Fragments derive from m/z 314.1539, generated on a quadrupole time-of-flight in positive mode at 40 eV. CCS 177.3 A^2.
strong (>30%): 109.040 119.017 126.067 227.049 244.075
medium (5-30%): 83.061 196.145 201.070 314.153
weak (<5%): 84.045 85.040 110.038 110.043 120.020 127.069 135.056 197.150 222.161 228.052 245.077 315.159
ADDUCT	[M+H]+
FORMULA	C14H23N3O3S
SMILES	Cc1c(C(=O)NCC(C)(C)C)cnn1C1CCS(=O)(=O)C1
